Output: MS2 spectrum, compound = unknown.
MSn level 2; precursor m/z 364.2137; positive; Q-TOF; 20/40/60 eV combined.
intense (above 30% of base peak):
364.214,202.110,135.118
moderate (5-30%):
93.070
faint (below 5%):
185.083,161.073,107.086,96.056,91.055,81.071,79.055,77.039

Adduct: [M+H]+
Neutral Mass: 363.2059
Precursor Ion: C21H26N5O+
Fragments: 202.110 C10H12N5+; 135.118 C10H15+; 107.086 C8H11+; 93.070 C7H9+; 79.055 C6H7+
Formula: C21H25N5O
Rdbe: 12
Groups: amide; pyrazole; pyrimidine
Smiles: O=C(Nc1cc(C2CC2)nn1-c1ncccn1)C1C2CC3CC(C2)CC1C3
Name: N-[3-cyclopropyl-1-(pyrimidin-2-yl)-1H-pyrazol-5-yl]adamantane-2-carboxamide
